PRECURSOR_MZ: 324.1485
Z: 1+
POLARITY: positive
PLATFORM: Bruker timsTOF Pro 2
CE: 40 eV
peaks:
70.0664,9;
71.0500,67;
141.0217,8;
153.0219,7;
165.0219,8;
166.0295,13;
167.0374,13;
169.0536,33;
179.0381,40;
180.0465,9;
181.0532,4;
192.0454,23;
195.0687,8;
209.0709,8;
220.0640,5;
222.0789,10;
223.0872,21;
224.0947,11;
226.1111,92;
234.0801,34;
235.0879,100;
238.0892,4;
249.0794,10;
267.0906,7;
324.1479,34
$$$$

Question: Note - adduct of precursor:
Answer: [M+H]+
Question: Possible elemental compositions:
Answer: C13H25NO6S (+3.0 ppm), C16H22ClN3O2 (+3.6 ppm), C21H22ClN (-8.8 ppm), C13H22FNO7 (+9.9 ppm); 35 CHNOPSFCl formulas within 10 ppm
Question: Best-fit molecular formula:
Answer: C16H22ClN3O2
Question: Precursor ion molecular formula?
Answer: C16H23ClN3O2+
Question: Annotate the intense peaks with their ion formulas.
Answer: 234.0801 C12H13ClN3+, 226.1111 C11H17ClN3+, 224.0947 C11H15ClN3+, 222.0789 C11H13ClN3+, 179.0381 C9H8ClN2+, 169.0536 C8H10ClN2+, 167.0374 C8H8ClN2+, 71.0500 C4H7O+
Question: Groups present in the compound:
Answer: amide, tertiary amine, aniline nitrogen, benzene ring, piperazine, aryl chloride
Question: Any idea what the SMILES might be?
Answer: CN1CCN(c2ccc(Cl)cc2NC(=O)C2CCCO2)CC1
